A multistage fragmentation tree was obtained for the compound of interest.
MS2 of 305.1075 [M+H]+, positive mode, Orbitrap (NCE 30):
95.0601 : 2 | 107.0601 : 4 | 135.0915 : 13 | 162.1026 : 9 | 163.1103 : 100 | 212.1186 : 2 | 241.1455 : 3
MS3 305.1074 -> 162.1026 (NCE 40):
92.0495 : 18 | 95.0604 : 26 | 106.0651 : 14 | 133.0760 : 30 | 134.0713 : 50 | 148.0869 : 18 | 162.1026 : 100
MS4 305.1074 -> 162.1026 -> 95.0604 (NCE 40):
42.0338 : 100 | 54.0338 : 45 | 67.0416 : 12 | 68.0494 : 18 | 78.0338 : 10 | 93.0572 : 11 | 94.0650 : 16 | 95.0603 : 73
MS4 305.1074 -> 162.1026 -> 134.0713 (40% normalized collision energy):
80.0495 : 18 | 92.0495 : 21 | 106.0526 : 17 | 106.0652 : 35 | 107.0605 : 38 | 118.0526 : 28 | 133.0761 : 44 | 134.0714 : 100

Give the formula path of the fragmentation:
C14H17N4O2S+ -(C5H5NO2S)-> C9H12N3+ -(C2H4)-> C7H8N3+
- Deduce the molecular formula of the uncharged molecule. C14H16N4O2S
- Structure, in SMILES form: Cn1cc(C2=CCCN(S(=O)(=O)c3ccccn3)C2)cn1
